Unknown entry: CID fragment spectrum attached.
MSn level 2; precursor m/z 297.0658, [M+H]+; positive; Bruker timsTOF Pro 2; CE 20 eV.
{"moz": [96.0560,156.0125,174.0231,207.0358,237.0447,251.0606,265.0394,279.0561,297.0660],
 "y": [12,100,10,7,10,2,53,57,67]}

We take [M+H]+, so the intact neutral weighs 297.0658 - 1.0073 = 296.0585 Da.
Elemental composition C11H12N4O4S (+2.0 ppm, RDBE 8), picked from 58 formulas within 10 ppm.
Fragment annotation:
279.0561 C11H11N4O3S+, loss of water (H2O)
265.0394 C10H9N4O3S+, loss of methanol (CH4O)
237.0447 C9H9N4O2S+, loss of acetic acid (C2H4O2)
207.0358 C8H7N4OS+, loss of C3H6O3
156.0125 C6H6NO2S+, loss of C5H7N3O2
96.0560 C4H6N3+, loss of C7H7NO4S
Portions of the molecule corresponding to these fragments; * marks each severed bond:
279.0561 *C(=O)Cn1ccc(NC(=O)c2csc(COC)n2)n1
265.0394 *Cc1nc(C(=O)Nc2ccn(CC(=O)O)n2)cs1
237.0447 *n1ccc(NC(=O)c2csc(COC)n2)n1
156.0125 *C(=O)c1csc(COC)n1
Compound: C(C(=O)O)n1ccc(NC(=O)c2csc(COC)n2)n1; Formula: C11H12N4O4S
